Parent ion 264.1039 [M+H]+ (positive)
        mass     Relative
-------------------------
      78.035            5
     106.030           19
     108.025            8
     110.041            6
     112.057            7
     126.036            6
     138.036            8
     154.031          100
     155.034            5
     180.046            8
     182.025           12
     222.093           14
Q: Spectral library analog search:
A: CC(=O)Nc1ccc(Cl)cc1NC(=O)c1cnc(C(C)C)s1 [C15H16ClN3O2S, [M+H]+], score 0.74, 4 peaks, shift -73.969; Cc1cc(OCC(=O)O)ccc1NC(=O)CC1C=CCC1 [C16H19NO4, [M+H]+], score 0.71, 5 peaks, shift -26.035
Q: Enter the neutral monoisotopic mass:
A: 263.0958
Q: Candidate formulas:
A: C9H18ClN5S (-2.0 ppm), C14H14FNO3 (+3.2 ppm), C12H16F3NS (+4.1 ppm), C9H15ClFN5O (+6.5 ppm); 19 CHNOPSFCl formulas within 10 ppm
Q: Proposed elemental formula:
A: C14H14FNO3
Q: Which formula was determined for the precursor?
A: C14H15FNO3+
Q: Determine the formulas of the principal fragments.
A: 222.093 C12H13FNO2+; 182.025 C8H5FNO3+; 154.031 C7H5FNO2+; 138.036 C7H5FNO+; 108.025 C6H3FN+
Q: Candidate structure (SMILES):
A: O=C(CC1C=CCC1)Nc1cc(C(=O)O)ccc1F
Q: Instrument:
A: Bruker timsTOF Pro 2
Q: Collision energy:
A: 40 eV
Q: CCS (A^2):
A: 160.0
